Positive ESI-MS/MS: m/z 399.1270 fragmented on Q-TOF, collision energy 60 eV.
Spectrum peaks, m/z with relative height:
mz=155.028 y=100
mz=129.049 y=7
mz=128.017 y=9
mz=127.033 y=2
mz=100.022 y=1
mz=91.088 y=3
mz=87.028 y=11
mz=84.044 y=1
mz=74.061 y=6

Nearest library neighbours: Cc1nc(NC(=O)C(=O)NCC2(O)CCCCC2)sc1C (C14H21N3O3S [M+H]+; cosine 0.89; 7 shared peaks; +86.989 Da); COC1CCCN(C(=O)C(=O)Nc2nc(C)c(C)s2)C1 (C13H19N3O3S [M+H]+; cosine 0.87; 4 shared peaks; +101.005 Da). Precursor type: [M+H]+. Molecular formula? C15H22N6O3S2. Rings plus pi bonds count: 8. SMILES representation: Cc1nc(NC(=O)NCC(O)CNC(=O)Nc2nc(C)c(C)s2)sc1C.
